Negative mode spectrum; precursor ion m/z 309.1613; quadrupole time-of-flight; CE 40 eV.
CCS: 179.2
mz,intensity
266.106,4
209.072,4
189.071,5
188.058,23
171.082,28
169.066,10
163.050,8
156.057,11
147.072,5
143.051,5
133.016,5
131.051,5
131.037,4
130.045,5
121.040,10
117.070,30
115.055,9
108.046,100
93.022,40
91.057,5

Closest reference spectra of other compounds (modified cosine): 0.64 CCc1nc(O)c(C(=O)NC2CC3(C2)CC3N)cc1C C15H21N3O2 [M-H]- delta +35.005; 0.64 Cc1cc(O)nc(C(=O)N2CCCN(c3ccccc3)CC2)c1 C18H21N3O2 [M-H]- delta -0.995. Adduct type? [M-H]-. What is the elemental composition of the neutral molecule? C19H22N2O2. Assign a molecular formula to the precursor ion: C19H21N2O2-. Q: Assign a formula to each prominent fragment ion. 188.058 C10H8N2O2-; 171.082 C12H11O-; 117.070 C9H9-; 108.046 C6H6NO-; 93.022 C5H3NO-. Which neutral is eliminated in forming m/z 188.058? C9H13. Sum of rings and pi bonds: 10. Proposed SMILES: COc1cc(CNC(=O)C2(Cc3ccccc3)CCC2)ccn1.
